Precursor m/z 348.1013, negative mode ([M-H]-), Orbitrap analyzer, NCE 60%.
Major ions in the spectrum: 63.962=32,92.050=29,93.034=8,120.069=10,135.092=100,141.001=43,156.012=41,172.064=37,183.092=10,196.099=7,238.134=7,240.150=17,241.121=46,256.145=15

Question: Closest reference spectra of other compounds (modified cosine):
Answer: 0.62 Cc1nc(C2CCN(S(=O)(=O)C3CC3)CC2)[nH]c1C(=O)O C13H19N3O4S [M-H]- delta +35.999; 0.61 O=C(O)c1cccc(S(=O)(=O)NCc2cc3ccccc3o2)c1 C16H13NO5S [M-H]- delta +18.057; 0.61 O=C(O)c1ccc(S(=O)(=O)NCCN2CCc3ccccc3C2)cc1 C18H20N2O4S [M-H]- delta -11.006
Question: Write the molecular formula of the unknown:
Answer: C16H19N3O4S
Question: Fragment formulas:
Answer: 156.012 C6H6NO2S-, 141.001 C6H5O2S-, 135.092 C8H11N2-, 120.069 C7H8N2-, 92.050 C6H6N-, 63.962 O2S-
Question: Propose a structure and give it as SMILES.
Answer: Cc1[nH]c(C2CCN(S(=O)(=O)c3ccccc3)CC2)nc1C(=O)O
